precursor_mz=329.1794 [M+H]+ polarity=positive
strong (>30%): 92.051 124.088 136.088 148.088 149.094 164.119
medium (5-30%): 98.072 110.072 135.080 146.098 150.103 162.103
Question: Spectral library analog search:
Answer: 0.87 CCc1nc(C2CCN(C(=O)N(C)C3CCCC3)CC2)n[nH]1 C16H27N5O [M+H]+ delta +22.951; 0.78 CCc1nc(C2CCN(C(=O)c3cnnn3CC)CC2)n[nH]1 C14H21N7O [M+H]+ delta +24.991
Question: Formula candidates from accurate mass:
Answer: C15H22F2N4O2 (+3.2 ppm), C13H28O9 (-3.7 ppm), C16H31Cl2FO (-4.5 ppm), C14H26F2O6 (+7.2 ppm), C10H25FN6O3S (+8.6 ppm); 35 CHNOPSFCl formulas within 10 ppm
Question: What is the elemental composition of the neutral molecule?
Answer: C15H22F2N4O2
Question: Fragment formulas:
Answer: 150.103 C8H12N3+; 146.098 C7H13FNO+; 98.072 C4H8N3+
Question: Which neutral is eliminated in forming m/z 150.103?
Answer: C7H11F2NO2
Question: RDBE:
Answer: 6
Question: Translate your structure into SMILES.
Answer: CCc1nc(C2CCN(C(=O)C(F)(F)C3(O)CCC3)CC2)n[nH]1
Question: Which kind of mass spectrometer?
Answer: Bruker timsTOF Pro 2
Question: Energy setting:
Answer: 60 eV
Question: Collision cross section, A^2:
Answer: 169.4
